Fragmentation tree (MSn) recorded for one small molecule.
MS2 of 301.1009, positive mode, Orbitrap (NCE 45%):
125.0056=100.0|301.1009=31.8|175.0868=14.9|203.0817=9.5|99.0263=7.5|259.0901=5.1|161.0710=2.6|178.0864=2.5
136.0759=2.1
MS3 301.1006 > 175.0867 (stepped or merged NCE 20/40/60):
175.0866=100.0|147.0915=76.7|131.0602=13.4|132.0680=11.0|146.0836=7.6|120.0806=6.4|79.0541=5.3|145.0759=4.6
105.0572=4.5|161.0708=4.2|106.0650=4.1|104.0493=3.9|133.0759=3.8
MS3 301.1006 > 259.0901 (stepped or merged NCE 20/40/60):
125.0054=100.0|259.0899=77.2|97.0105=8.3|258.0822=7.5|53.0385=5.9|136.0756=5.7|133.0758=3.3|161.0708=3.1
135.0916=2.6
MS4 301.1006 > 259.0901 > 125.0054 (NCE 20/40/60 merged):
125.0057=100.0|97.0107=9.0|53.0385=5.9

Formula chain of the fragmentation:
C16H17N2O2S+ -(C6H6OS)-> C10H11N2O+
C16H17N2O2S+ -(C2H2O)-> C14H15N2OS+ -(C8H10N2)-> C6H5OS+
1. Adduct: [M+H]+
2. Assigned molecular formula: C16H16N2O2S
3. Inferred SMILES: Cc1ccsc1C(=O)Nc1ccc2c(c1)CCC(=O)N2C
